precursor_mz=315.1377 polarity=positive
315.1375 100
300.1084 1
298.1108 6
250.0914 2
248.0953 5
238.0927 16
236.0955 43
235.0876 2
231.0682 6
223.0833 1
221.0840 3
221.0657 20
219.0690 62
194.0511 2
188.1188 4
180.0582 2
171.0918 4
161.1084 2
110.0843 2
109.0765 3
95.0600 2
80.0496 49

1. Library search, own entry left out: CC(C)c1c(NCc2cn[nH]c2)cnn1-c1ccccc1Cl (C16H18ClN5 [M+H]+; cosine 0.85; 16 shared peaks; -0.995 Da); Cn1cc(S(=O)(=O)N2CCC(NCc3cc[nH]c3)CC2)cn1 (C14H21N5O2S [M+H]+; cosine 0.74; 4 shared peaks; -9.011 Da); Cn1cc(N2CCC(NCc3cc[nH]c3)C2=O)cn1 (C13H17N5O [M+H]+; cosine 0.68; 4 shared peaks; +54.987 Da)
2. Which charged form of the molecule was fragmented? [M+H]+
3. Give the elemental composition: C17H19ClN4
4. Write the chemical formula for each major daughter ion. 236.0955 C12H15ClN3+; 219.0690 C12H12ClN2+; 80.0496 C5H6N+
5. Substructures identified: benzene ring, pyrazole, aryl chloride
6. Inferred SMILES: c1nn(-c2ccccc2Cl)c(C(C)C)c1NCc1cc[nH]c1
7. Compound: 1-(2-chlorophenyl)-5-(propan-2-yl)-N-[(1H-pyrrol-3-yl)methyl]-1H-pyrazol-4-amine
8. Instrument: Bruker timsTOF Pro 2
9. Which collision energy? 20 eV
10. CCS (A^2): 173.7
